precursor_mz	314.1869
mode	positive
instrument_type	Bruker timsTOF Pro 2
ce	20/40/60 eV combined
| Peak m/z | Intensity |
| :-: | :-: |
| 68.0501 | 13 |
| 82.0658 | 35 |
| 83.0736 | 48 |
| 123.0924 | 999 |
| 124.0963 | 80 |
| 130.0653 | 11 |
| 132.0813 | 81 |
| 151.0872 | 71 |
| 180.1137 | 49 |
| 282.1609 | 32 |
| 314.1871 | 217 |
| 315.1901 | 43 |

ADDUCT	[M+H]+
NEUTRAL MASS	313.1790
PRECURSOR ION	C18H24N3O2+
FRAGMENTS	151.0872 C8H11N2O+, 132.0813 C9H10N+, 123.0924 C7H11N2+
FORMULA	C18H23N3O2
RDBE	9
GROUPS	amide; methoxy; benzene ring; pyrazole
SMILES	COC1(c2ccccc2)CN(C(=O)C(C)c2c(C)n[nH]c2C)C1
NAME	2-(3,5-dimethyl-1H-pyrazol-4-yl)-1-(3-methoxy-3-phenylazetidin-1-yl)propan-1-one
